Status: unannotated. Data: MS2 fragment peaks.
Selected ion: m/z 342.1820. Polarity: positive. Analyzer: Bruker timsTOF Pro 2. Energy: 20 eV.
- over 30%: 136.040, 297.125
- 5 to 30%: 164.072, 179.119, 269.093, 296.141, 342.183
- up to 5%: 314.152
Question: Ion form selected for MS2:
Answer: [M+H]+
Question: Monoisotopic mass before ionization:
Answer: 341.1739
Question: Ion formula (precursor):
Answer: C19H24N3O3+
Question: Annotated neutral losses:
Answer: C2H7N (dimethylamine or ethylamine) to 297.125
Question: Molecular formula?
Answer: C19H23N3O3
Question: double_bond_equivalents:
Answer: 10
Question: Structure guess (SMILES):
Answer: CCNC(=O)c1ccc(C)c(NC(=O)c2ccc(C)nc2OCC)c1
